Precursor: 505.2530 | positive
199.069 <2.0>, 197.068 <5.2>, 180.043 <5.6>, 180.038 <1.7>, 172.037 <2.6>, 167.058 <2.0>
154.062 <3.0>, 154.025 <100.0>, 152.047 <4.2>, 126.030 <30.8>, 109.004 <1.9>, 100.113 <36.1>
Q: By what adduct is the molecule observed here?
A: [2M+H]+
Q: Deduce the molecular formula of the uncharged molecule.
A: C11H16N4O3
Q: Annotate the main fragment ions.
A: 197.068 C7H9N4O3+, 154.025 C5H4N3O3+, 152.047 C6H6N3O2+, 126.030 C4H4N3O2+, 100.113 C6H14N+
Q: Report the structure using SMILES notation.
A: C1C(N(C)C(=O)c2[nH]c(=O)[nH]c(=O)c2N)C1(C)C
Q: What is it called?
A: 5-amino-N-(2,2-dimethylcyclopropyl)-N-methyl-2,6-dioxo-1,2,3,6-tetrahydropyrimidine-4-carboxamide
Q: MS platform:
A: Bruker timsTOF Pro 2
Q: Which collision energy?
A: 60 eV
Q: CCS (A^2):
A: 223.1
